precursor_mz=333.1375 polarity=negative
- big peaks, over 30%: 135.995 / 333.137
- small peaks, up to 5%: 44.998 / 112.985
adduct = [M-H]-
neutral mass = 334.1448
formula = C18H23ClN2O2
groups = amide, nitrile, benzene ring, aryl chloride
smiles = CCC(CC)C1CC(NC(=O)c2ccc(C#N)c(Cl)c2)CCO1
instrument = Orbitrap ID-X, MSn scans merged into one pseudo-MS2
collision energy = NCE 20/30/40/60 merged
